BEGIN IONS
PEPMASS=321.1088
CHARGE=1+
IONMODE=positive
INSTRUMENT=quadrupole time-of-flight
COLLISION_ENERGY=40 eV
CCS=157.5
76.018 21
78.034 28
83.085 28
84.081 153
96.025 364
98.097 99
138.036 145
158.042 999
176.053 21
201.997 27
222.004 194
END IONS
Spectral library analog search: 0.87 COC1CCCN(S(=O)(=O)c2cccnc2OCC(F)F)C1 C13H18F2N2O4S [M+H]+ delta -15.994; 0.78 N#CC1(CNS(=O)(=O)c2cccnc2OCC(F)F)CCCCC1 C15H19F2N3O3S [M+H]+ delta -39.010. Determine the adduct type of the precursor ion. [M+H]+. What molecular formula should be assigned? C13H18F2N2O3S. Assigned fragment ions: 222.004 C7H6F2NO3S+; 158.042 C7H6F2NO+; 98.097 C6H12N+; 84.081 C5H10N+. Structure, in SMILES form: CC1CCCCN1S(=O)(=O)c1cccnc1OCC(F)F.
